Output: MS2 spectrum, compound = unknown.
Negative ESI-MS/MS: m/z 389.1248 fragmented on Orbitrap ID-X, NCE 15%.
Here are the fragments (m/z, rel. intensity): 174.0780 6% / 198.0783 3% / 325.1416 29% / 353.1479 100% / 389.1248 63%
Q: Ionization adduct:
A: [M+Cl]-
Q: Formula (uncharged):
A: C16H18N8O2
Q: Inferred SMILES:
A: n1nnn(C)c1-c1cccc(NC(=O)c2cn(CC3(C)COC3)nn2)c1
